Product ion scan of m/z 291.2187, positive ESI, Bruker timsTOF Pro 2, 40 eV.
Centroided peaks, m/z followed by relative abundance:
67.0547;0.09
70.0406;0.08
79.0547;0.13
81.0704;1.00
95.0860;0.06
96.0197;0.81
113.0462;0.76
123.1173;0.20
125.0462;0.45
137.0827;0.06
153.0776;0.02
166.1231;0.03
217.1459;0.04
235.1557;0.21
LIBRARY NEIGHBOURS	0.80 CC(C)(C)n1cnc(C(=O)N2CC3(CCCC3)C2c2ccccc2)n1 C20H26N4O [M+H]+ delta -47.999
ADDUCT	[M+H]+
CANDIDATE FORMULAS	C16H26N4O (+2.6 ppm), C16H34S2 (+4.2 ppm), C9H23FN10 (+7.9 ppm); 8 CHNOPSFCl formulas within 10 ppm
FORMULA	C16H26N4O
FRAGMENTS	235.1557 C12H19N4O+; 125.0462 C4H5N4O+; 123.1173 C9H15+; 96.0197 C3H2N3O+; 81.0704 C6H9+; 79.0547 C6H7+; 70.0406 C2H4N3+; 67.0547 C5H7+
NEUTRAL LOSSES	C4H8 (butene) to 235.1557
SMILES	CC(C)(C)n1cnc(C(=O)N2CCCC23CCCCC3)n1
